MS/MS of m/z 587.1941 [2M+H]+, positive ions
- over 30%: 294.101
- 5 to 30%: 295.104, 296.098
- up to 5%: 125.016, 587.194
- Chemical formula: C14H16ClN3O2
- What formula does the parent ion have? C28H33Cl2N6O4+
- Identify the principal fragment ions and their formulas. 294.101 C14H17ClN3O2+
- Substructure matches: lactam; tertiary amine; benzene ring; piperazine; aryl chloride
- What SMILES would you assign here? N1CC2CN(Cc3ccc(Cl)cc3)CCN2C(=O)C1=O
- Library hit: 8-[(4-chlorophenyl)methyl]-octahydro-1H-[1,4]diazino[1,2-a]pyrazine-3,4-dione
- Instrument: Bruker timsTOF Pro 2
- Which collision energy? 20 eV
- CCS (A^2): 241.8
